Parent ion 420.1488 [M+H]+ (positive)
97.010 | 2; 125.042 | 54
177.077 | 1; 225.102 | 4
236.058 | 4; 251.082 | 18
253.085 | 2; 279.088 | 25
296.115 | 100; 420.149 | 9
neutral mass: 419.1416
formula: C22H21N5O2S
groups: amide, methoxy, benzene ring, pyridine, thiophene
smiles: c1(C(=O)NC(CC)c2cccs2)nnn(-c2ccccc2OC)c1-c1ccccn1
instrument: Orbitrap ID-X
collision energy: 20% (normalized)
